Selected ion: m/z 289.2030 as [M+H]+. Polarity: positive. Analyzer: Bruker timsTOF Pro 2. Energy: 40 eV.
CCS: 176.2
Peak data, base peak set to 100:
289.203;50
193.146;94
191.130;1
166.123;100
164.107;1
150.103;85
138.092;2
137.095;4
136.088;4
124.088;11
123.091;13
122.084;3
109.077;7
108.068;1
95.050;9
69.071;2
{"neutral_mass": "288.1950", "precursor_ion": "C16H25N4O+", "fragments": "193.146 C10H17N4+, 166.123 C10H16NO+, 150.103 C8H12N3+", "formula": "C16H24N4O", "rdbe": "7", "groups": "amide; aniline nitrogen; piperazine; pyrimidine", "smiles": "Cc1cc(N2CCN(C(=O)C3CCCC3)CC2)nc(C)n1"}
